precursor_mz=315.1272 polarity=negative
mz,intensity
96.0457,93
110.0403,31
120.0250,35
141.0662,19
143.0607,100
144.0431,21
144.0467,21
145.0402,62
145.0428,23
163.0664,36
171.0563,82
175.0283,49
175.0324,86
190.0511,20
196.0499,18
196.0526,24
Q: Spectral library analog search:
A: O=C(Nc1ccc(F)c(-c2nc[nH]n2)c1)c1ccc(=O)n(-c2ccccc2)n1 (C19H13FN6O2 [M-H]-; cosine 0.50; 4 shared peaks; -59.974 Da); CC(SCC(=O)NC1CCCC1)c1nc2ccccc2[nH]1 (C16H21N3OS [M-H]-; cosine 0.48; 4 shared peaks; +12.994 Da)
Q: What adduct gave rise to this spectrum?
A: [M-H]-
Q: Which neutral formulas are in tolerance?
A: C16H17FN4O2 (+2.9 ppm), C12H25FO6S (-3.5 ppm), C9H22F2N6S2 (+9.3 ppm); 48 CHNOPSFCl formulas within 10 ppm
Q: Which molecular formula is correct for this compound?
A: C16H17FN4O2
Q: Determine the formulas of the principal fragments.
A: 145.0402 C8H5N2O-, 143.0607 C9H7N2-, 96.0457 C5H6NO-
Q: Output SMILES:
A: Cc1c(NC(=O)C2CCCC(=O)N2)cnn1-c1ccccc1F
Q: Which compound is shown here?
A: (2R)-N-[1-(2-fluorophenyl)-5-methyl-1H-pyrazol-4-yl]-6-oxopiperidine-2-carboxamide
Q: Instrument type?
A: Bruker timsTOF Pro 2
Q: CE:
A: 40 eV
Q: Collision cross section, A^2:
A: 180.3
